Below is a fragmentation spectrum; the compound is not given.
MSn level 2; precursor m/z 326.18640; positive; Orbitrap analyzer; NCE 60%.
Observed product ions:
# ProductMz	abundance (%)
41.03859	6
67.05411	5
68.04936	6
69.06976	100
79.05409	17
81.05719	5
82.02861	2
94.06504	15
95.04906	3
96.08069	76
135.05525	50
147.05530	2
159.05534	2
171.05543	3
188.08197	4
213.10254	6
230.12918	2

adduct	[M+H]+
precursor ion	C19H24N3O2+
fragments	135.05525 C7H7N2O+, 96.08069 C6H10N+, 94.06504 C6H8N+, 79.05409 C6H7+, 69.06976 C5H9+
formula	C19H23N3O2
smiles	O=C(C1CCCC1)N1CC2CCC2(Nc2nc3ccccc3o2)C1
